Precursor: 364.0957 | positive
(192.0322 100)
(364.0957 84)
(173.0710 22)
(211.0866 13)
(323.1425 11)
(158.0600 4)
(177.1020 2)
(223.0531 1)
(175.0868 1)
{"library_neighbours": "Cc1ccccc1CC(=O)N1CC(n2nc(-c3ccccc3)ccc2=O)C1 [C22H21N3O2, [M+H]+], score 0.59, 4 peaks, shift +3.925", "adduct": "[M+H]+", "candidate_formulas": "C14H19FNO7P (+0.3 ppm), C19H14ClN5O (-0.7 ppm), C17H10FN7O2 (+1.2 ppm), C10H22ClN3O7S (+4.8 ppm); 54 CHNOPSFCl formulas within 5 ppm", "formula": "C19H14ClN5O", "rdbe": "15", "smiles": "N#Cc1cnc(N2CC(n3nc(-c4ccccc4)ccc3=O)C2)c(Cl)c1", "instrument": "Orbitrap ID-X", "collision_energy": "NCE 20%"}
